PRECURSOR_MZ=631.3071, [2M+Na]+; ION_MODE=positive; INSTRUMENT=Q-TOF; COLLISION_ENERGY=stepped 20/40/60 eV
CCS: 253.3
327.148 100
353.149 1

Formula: C17H21FN2O2
